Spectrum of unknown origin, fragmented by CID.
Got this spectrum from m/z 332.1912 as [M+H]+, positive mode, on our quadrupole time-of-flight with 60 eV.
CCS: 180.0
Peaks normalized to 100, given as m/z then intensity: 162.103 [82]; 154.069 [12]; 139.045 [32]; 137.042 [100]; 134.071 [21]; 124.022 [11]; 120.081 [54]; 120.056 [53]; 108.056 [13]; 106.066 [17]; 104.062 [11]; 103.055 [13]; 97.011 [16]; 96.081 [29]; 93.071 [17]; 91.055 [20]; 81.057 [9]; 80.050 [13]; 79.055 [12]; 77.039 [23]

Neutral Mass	331.1831
Precursor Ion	C17H26N5S+
Fragments	162.103 C9H12N3+; 139.045 C7H9NS+; 137.042 C8H9S+; 120.056 C6H6N3+; 96.081 C6H10N+
Formula	C17H25N5S
Rdbe	8
Groups	secondary amine, aniline nitrogen, pyrrolidine, thiazole
Smiles	C1(CNCc2cnc(C(C)(C)C)s2)CCCN1c1cccnn1
Name	[(2-tert-butyl-1,3-thiazol-5-yl)methyl]({[1-(pyridazin-3-yl)pyrrolidin-2-yl]methyl})amine
